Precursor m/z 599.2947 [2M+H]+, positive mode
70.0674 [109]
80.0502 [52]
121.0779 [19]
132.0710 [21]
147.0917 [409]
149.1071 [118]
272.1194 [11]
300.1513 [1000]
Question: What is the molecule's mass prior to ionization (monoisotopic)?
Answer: 299.1434
Question: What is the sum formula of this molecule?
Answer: C17H18FN3O
Question: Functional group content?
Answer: urea; benzene ring; pyridine; pyrrolidine; aryl fluoride
Question: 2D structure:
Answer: c1cc(C2CCCN2C(=O)NCc2ccccc2F)ccn1
Question: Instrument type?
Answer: Bruker timsTOF Pro 2
Question: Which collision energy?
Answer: 60 eV
Question: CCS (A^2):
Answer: 239.8
